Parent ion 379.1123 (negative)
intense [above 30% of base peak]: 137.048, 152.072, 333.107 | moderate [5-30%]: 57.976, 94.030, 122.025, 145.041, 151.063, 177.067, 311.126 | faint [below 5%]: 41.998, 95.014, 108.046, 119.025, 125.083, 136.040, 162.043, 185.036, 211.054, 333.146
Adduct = [M+HCOO]-
Candidate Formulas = C10H22ClF2N4O2P (+1.2 ppm), C17H19FN2O2S (-3.1 ppm), C11H18F4N2O5 (-3.3 ppm), C11H24ClFN2O4S (+3.5 ppm), C17H16F2N2O3 (+3.6 ppm); 37 CHNOPSFCl formulas within 5 ppm
Formula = C17H19FN2O2S
Fragments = 333.107 C17H18FN2O2S-; 151.063 C8H9NO2-; 57.976 CNS-
Neutral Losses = CH2O2 (formic acid from the adduct) to 333.107
Groups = methoxy, aniline nitrogen, benzene ring, aryl fluoride
Smiles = COc1cc(NC(=S)NCCc2ccc(F)cc2)cc(OC)c1
Instrument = Orbitrap ID-X, MSn scans merged into one pseudo-MS2
Collision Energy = NCE 15/20/40/60 merged
